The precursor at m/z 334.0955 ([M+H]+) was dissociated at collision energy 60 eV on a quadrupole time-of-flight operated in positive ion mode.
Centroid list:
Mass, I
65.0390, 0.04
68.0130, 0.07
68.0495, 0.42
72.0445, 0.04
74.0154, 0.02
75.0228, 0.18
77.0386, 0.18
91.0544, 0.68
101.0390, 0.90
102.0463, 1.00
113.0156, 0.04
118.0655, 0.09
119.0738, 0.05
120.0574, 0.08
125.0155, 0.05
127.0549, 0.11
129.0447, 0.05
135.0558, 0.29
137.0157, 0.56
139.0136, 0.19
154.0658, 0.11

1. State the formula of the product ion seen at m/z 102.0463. C8H6+
2. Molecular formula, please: C16H16ClN3O3
3. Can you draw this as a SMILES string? O=C(NC(CO)c1cccc(Cl)c1)c1cc(=O)[nH]c(C2CC2)n1
